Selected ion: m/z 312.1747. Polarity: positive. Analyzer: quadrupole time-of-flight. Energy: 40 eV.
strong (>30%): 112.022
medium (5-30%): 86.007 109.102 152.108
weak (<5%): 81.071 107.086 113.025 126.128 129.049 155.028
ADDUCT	[M+H]+
PRECURSOR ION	C15H26N3O2S+
FORMULA	C15H25N3O2S
RDBE	5
NAME	3-{[1-(2-methoxyethyl)cyclopentyl]methyl}-1-[1-(1,3-thiazol-2-yl)ethyl]urea
SMILES	COCCC1(CNC(=O)NC(C)c2nccs2)CCCC1
